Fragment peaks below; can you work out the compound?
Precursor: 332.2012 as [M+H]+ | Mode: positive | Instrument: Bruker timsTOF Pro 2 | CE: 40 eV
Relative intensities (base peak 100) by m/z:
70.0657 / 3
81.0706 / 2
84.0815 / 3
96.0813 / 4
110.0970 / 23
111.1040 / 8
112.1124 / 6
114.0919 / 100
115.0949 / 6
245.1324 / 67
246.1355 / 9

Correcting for [M+H]+, the parent compound comes out at 332.2012 - 1.0073 = 331.1939 Da.
Mass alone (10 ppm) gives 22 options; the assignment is C15H29N3O3S, error +2.9 ppm, RDBE 3.
Interpretation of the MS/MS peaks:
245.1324 C11H21N2O2S+, loss of morpholine (C4H9NO)
114.0919 C6H12NO+, loss of C9H18N2O2S
112.1124 C7H14N+, loss of C8H16N2O3S
110.0970 C7H12N+, loss of C8H18N2O3S
96.0813 C6H10N+, loss of C9H20N2O3S
The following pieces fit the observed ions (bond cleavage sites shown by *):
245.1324 *CCN1CCC(S(=O)(=O)N2CCCC2)CC1
114.0919 *CCN1CCOCC1
112.1124 *CCN1CCC(*)CC1
110.0970 *CCN1CCC(*)CC1
Formula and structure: C15H29N3O3S; O=S(=O)(C1CCN(CCN2CCOCC2)CC1)N1CCCC1
